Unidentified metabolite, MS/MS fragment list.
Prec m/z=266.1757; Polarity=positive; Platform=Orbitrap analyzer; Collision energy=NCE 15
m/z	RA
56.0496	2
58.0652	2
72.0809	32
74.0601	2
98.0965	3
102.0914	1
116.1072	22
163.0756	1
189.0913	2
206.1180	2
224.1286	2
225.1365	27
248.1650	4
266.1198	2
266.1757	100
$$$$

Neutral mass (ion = [M+H]+): 266.1757 - 1.0073 = 265.1684 Da.
Candidate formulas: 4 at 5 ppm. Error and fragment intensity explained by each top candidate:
C8H23N7OS -0.2 ppm, 63%
C15H23NO3 +2.4 ppm, 98%
C13H25F2NS +3.2 ppm, 67%
A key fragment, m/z 116.1072, matches C6H14NO+ derived from C15H23NO3 and has no counterpart in C13H25F2NS.
The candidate C15H23NO3 wins on explained fragment intensity; error +2.4 ppm, RDBE 5.
Fragment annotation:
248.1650 C15H22NO2+, loss of water (H2O)
225.1365 C12H19NO3+, loss of C3H5
116.1072 C6H14NO+, loss of C9H10O2
98.0965 C6H12N+, loss of C9H12O3
72.0809 C4H10N+, loss of C11H14O3
So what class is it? Benzenoids > Phenol ethers
Spectrum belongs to oxprenolol (C15H23NO3); structure given as C=CCOc1ccccc1OCC(O)CNC(C)C.
